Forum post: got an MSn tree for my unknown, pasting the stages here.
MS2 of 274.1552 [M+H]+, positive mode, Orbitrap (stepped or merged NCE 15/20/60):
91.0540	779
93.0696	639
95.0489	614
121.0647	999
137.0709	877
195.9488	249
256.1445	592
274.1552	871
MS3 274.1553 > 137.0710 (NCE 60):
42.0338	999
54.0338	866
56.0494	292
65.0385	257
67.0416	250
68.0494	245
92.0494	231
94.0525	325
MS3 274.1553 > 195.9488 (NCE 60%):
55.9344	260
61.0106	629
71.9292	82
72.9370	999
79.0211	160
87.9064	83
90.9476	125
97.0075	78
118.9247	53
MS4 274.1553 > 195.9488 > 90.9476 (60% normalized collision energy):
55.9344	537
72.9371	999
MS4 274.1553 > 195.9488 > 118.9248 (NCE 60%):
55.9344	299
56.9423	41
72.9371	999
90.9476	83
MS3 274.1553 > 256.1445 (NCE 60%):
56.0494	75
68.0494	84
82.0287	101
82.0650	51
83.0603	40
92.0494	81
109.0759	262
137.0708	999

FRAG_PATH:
C15H20N3O2+ -(C8H11NO)-> C7H9N2O+
C15H20N3O2+ -(H2O)-> C15H18N3O+
What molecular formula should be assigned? C15H19N3O2
Best-matching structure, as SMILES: CCc1nn(C)cc1C(=O)NCc1ccc(CO)cc1
